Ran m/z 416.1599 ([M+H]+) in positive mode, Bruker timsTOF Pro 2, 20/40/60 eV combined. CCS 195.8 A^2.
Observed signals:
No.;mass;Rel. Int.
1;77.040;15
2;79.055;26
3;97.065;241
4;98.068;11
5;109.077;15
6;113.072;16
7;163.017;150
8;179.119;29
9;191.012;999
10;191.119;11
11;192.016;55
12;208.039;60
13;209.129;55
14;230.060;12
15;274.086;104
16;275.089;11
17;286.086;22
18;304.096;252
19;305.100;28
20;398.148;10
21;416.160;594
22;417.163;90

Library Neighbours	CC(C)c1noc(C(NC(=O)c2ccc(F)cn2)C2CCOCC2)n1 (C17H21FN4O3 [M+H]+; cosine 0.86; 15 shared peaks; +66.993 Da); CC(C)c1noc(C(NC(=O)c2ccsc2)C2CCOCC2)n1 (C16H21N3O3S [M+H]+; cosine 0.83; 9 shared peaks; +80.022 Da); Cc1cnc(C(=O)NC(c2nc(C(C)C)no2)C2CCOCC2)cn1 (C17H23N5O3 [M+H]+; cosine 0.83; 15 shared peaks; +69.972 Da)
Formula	C19H21F4N3O3
Precursor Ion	C19H22F4N3O3+
Fragments	97.065 C6H9O+
Groups	amide; benzene ring; trifluoromethyl; aryl fluoride
Smiles	CC(C)c1noc(C(NC(=O)c2cc(C(F)(F)F)ccc2F)C2CCOCC2)n1
